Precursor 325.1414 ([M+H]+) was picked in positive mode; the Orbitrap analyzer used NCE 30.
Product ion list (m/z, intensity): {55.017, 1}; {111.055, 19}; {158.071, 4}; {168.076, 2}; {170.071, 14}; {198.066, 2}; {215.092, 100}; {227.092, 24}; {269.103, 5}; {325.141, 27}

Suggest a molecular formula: C16H16N6O2
Structure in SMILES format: Cc1noc(CCN2CC(O)=C(c3nc4ccccc4[nH]3)C2=N)n1
